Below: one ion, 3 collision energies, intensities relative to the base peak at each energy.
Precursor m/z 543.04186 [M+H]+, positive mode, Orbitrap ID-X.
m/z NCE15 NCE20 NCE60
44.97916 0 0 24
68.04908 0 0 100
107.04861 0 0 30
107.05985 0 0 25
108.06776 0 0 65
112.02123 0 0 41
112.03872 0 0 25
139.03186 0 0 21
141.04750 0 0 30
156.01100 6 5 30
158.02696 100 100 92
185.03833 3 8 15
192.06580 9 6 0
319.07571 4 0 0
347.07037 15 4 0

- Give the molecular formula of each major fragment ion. 158.02696 C6H8NO2S+; 156.01100 C6H6NO2S+; 112.02123 C5H6NS+; 107.04861 C7H7O+; 44.97916 CHS+
- So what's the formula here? C18H18N6O8S3
- Canonical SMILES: OC(=O)C1=C(CSc2nnnn2CS(=O)(=O)O)CSC2C(NC(=O)C(O)c3ccccc3)C(=O)N12
- What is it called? Cefonicid
